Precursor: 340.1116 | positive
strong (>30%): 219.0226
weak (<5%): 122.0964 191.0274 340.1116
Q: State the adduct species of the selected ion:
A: [M+H]+
Q: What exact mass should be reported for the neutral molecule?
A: 339.1041
Q: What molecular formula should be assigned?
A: C18H17N3O2S
Q: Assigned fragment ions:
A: 219.0226 C10H7N2O2S+, 122.0964 C8H12N+
Q: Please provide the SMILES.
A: c1ccc(C)c(NC(=O)CSc2nc(=O)c3ccccc3[nH]2)c1C
Q: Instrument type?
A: Orbitrap ID-X
Q: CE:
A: NCE 20
